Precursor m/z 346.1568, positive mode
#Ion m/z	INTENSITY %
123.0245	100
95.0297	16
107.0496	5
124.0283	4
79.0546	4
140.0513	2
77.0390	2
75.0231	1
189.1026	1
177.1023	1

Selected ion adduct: [M+H]+. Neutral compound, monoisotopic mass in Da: 345.1489. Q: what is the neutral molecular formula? C18H20FN3O3. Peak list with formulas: 123.0245 C7H4FO+; 107.0496 C7H7O+; 95.0297 C6H4F+. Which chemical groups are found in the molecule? amide; alcohol; benzene ring; aryl fluoride. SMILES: O=C(NCC1CC(c2nc(C3CC3)no2)CC1O)c1ccc(F)cc1. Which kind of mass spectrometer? Bruker timsTOF Pro 2. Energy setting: 40 eV. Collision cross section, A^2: 181.7.
